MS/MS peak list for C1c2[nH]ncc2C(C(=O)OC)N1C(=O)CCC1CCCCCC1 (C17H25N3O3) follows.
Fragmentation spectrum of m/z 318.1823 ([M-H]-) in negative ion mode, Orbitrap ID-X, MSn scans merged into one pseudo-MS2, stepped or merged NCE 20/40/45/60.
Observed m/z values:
≤ 5 %: 50.0035 [C3N-],78.0349 [C5H4N-],80.0141 [C4H2NO-],96.0454 [C5H6NO-],139.0510 [C6H7N2O2-],286.1562 [C16H20N3O2-]. 5–30 %: 52.0191 [C3H2N-],64.0066 [C3N2-],90.0098,105.0332 [C5H3N3-],107.0250 [C5H3N2O-],166.0618 [C7H8N3O2-],290.1873 [C16H24N3O2-]. > 30 %: 65.0144 [C3HN2-],106.0410 [C5H4N3-],134.0359 [C6H4N3O-],318.1824 [C17H24N3O3-].
